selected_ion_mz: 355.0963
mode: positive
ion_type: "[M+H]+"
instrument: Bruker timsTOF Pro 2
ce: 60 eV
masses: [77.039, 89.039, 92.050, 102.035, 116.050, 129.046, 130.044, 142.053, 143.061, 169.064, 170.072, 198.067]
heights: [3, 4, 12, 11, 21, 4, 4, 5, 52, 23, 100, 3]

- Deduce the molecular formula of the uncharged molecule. C18H15ClN4O2
- Give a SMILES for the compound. COc1cc(NC(=O)c2cccc(Nc3cnccn3)c2)ccc1Cl
- Which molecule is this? N-(4-chloro-3-methoxyphenyl)-3-[(pyrazin-2-yl)amino]benzamide
